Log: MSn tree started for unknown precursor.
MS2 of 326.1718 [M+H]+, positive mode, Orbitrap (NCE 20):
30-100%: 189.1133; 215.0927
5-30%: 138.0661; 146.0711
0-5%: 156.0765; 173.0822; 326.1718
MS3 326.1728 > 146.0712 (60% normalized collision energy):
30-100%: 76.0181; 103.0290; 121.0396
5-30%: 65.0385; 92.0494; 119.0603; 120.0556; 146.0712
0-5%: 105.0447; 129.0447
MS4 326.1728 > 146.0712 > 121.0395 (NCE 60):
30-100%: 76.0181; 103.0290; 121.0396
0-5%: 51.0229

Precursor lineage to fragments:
C16H20N7O+ -(C8H12N4O)-> C8H8N3+
- what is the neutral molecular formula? C16H19N7O
- Molecular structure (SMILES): CCn1cc(NC(=O)N2CCN(c3ccc(C#N)cn3)CC2)cn1
